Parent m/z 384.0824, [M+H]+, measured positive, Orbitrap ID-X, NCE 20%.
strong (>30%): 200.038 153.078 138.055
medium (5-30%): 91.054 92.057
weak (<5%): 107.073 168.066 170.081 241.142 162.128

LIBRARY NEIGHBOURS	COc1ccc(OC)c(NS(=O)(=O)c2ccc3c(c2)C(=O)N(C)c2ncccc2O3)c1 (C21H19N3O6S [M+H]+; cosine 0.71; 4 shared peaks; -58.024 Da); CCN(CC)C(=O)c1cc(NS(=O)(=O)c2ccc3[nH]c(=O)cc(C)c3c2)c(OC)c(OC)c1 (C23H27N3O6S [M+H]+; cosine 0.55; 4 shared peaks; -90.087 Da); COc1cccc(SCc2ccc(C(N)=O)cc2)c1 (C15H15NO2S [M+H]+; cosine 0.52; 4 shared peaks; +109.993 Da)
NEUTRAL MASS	383.0751
FORMULA	C16H15F2N3O4S
RDBE	10
CLASS	Benzimidazoles / Sulfinylbenzimidazoles
SMILES	COc1ccnc(C[S+]([O-])c2nc3ccc(OC(F)F)cc3[nH]2)c1OC
NAME	pantoprazole
